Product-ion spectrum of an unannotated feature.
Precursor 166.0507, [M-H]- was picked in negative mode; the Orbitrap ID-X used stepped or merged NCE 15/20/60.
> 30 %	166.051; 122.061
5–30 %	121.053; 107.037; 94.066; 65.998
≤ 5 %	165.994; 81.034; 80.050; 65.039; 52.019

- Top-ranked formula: C8H9NO3
- Putative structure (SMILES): OC(=O)c1c(C)noc1C1CC1
